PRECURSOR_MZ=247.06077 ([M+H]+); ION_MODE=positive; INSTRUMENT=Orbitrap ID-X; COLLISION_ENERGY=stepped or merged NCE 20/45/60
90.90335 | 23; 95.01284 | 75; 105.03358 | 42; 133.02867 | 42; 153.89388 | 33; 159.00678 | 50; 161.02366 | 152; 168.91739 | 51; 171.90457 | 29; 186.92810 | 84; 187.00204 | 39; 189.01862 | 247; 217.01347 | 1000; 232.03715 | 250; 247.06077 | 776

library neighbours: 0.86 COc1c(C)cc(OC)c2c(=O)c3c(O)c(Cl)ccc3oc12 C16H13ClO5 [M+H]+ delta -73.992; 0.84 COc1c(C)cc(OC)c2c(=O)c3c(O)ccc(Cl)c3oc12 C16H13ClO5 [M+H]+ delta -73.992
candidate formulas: C14H14S2 (-0.8 ppm), C10H11FO6 (-1.9 ppm), C9H6F4N4 (+2.6 ppm), C13H10O5 (+2.7 ppm); 13 CHNOPSFCl formulas within 5 ppm
formula: C13H10O5
class: Phenylpropanoids and polyketides > Coumarins and derivatives > Furanocoumarins
np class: Shikimates and Phenylpropanoids; Coumarins
smiles: COc1c2ccoc2c(OC)c2oc(=O)ccc12
name: Isopimpinellin
reported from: Apium graveolens, Toddalia asiatica, Ruta graveolens, among others
